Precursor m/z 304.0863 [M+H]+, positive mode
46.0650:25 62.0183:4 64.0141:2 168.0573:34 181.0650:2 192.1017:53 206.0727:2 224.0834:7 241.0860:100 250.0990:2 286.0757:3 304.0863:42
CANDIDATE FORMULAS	C14H19Cl2NO2 (-0.9 ppm), C10H17ClF3N3S (+2.1 ppm), C8H8F3N9O (-4.5 ppm); 24 CHNOPSFCl formulas within 5 ppm
FORMULA	C14H19Cl2NO2
CLASS	Organonitrogen compounds / Nitrogen mustard compounds
SMILES	O=C(O)CCCc1ccc(N(CCCl)CCCl)cc1
NAME	chlorambucil
INSTRUMENT	Orbitrap ID-X
COLLISION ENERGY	30% (normalized)
